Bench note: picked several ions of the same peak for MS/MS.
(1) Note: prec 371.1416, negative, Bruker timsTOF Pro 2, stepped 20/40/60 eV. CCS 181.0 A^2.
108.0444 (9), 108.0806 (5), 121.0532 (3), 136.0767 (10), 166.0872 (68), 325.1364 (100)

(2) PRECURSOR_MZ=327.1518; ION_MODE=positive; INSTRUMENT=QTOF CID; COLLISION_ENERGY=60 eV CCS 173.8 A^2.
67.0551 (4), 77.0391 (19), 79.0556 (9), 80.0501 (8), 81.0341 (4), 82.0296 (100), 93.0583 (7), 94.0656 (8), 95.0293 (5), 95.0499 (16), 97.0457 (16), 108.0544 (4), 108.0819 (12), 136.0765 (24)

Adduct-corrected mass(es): 326.1434 from 371.1416 as [M+HCOO]-, 326.1445 from 327.1518 as [M+H]+.
FORMULA	C16H20F2N2O3
FRAGMENTS	from the [M+HCOO]- precursor, 325.1364 C16H19F2N2O3-; 166.0872 C9H12NO2-; 136.0767 C8H10NO-; 108.0806 C7H10N-; 108.0444 C6H6NO-
SMILES	Cc1cc(C2(C(=O)NC3CC4C(C3)C4(F)F)CCOCC2)on1
